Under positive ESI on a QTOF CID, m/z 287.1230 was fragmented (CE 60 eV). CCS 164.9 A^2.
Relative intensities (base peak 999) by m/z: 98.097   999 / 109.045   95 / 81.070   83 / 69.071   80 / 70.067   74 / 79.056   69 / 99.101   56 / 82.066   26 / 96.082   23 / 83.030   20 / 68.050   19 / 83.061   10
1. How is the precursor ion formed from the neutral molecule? [M+H]+
2. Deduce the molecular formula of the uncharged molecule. C13H19FN2O2S
3. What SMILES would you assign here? Cc1cccc(F)c1S(=O)(=O)NC1CCCNCC1
